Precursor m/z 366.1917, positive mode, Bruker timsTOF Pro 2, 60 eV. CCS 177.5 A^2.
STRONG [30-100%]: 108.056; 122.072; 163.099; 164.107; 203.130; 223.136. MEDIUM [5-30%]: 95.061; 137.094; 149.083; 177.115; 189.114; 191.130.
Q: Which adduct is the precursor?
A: [M+H]+
Q: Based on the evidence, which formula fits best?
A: C15H23F4N5O
Q: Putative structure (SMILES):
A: CN(CC1CC(F)CN1c1ccnc(N(C)C)n1)CC(O)C(F)(F)F
